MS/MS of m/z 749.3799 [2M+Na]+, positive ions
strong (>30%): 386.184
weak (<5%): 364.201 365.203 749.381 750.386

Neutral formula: C22H25N3O2. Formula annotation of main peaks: 386.184 C22H25N3NaO2+. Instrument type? Bruker timsTOF Pro 2. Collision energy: stepped 20/40/60 eV. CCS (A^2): 281.5.
